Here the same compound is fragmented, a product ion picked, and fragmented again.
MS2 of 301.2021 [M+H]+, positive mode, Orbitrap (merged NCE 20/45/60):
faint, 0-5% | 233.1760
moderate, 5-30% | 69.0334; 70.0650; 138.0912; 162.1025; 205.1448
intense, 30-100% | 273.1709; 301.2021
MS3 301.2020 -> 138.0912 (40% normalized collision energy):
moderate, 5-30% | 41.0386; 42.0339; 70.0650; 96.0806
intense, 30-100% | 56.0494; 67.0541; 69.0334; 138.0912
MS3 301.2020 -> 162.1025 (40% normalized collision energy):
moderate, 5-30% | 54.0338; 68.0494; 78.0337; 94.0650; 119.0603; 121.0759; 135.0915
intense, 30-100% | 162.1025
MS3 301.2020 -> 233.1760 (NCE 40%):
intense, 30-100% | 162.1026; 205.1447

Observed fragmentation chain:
C17H25N4O+ -(C9H13N3)-> C8H12NO+
C17H25N4O+ -(C8H13NO)-> C9H12N3+
C17H25N4O+ -(C4H4O)-> C13H21N4+
Q: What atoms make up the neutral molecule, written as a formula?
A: C17H24N4O
Q: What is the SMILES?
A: Cc1nc(C2CCC2)cc(N2CCN(C(=O)C3CC3)CC2)n1
